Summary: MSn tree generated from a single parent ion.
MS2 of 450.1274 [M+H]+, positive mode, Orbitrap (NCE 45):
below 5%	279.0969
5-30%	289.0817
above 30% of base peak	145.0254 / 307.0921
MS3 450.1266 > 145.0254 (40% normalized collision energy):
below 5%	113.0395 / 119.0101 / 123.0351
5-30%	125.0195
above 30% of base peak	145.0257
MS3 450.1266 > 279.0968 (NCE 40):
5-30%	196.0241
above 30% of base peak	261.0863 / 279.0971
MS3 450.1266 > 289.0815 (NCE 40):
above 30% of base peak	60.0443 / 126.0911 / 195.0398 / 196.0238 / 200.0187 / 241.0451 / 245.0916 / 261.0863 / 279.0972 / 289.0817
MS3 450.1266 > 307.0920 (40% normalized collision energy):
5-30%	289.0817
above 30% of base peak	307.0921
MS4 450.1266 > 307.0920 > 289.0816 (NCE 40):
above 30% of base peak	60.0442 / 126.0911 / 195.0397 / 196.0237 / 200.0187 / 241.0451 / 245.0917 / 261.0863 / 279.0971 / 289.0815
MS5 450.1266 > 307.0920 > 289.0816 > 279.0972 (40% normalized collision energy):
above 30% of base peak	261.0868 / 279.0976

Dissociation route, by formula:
C21H19F3N3O5+ -(C7H6F3N)-> C14H13N2O5+
Proposed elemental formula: C21H18F3N3O5
Which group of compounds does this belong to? Pyridines and derivatives / Pyridinecarboxylic acids and derivatives
What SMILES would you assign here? O=C(NCc1c(F)cc(F)cc1F)c1cn2c(c(O)c1=O)C(=O)N1C3CCC(C3)OC1C2
What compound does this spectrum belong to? Bictegravir
